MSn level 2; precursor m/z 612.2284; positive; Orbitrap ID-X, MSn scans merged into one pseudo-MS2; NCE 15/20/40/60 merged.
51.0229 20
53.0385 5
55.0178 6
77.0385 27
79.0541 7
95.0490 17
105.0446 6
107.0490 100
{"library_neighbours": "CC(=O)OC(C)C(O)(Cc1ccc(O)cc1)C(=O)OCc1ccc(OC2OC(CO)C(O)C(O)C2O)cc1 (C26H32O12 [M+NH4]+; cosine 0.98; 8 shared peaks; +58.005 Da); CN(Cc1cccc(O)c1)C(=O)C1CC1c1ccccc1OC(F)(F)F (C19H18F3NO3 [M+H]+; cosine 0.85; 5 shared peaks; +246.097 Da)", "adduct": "[M+NH4]+", "candidate_formulas": "C28H34O14 (-0.5 ppm), C34H23FN8O2 (+3.0 ppm), C28H33F6O5P (-4.0 ppm); 392 CHNOPSFCl formulas within 5 ppm", "formula": "C28H34O14", "fragments": "107.0490 C7H7O+, 95.0490 C6H7O+, 79.0541 C6H7+, 77.0385 C6H5+, 51.0229 C4H3+", "rdbe": "12", "smiles": "O=C(C=Cc1ccc(OC2OC(CO)C(O)C(O)C2O)cc1)OCc1ccc(OC2OC(CO)C(O)C(O)C2O)cc1", "name": "Shancigusin I"}
